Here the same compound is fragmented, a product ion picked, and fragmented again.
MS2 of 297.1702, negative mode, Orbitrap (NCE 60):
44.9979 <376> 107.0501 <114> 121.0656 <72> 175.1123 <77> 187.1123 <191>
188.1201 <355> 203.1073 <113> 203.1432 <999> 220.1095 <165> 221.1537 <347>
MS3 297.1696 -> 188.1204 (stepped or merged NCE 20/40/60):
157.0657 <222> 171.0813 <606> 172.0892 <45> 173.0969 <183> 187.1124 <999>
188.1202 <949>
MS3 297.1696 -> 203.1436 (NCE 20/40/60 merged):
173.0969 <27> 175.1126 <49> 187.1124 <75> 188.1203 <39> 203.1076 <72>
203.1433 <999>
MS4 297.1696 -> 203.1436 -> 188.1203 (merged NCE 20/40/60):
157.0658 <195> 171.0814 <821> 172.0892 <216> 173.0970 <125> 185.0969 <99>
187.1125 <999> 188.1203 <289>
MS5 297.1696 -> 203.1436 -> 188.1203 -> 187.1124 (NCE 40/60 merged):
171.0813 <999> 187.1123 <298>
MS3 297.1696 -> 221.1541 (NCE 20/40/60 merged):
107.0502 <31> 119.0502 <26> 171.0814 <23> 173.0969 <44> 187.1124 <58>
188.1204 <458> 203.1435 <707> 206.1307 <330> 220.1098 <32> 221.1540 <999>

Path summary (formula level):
C16H25O5- -(C3H9O4)-> C13H16O-
C16H25O5- -(C2H6O4)-> C14H19O- -(CH3)-> C13H16O- -(H)-> C13H15O-
C16H25O5- -(C2H4O3)-> C14H21O2-
{"adduct": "[M+HCOO]-", "formula": "C15H24O3", "class": "Organic oxygen compounds > Organooxygen compounds > Carbonyl compounds", "np_class": "Terpenoids / Sesquiterpenoids / Drimane sesquiterpenoids", "smiles": "C1C(O)CC2(C)C(CO)C(C)=CC(=O)C2C1(C)C", "name": "2alpha,11-dihydroxy-6-oxodrim-7-ene", "reported_from": "Aspergillus ustus"}
